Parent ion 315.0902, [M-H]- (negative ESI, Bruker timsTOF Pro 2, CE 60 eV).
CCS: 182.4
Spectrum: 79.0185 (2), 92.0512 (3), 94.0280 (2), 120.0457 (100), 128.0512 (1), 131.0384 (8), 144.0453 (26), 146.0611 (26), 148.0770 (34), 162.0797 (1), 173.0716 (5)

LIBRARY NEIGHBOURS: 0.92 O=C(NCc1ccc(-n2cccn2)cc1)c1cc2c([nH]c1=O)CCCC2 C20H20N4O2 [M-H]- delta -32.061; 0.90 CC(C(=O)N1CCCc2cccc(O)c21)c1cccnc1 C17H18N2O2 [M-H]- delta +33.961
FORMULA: C17H17ClN2O2
PRECURSOR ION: C17H16ClN2O2-
SMILES: O=C(NCc1cccc(Cl)c1)c1cc2c([nH]c1=O)CCCC2
